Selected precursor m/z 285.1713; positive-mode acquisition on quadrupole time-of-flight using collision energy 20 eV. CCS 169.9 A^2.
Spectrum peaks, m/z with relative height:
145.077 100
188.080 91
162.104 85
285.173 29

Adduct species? [M+H-CH3OH]+. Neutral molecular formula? C17H24N4O2. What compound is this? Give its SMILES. COC(C)(CNC(=O)NCc1cn2cc(C)ccc2n1)C1CC1. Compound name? 3-(2-cyclopropyl-2-methoxypropyl)-1-({6-methylimidazo[1,2-a]pyridin-2-yl}methyl)urea.
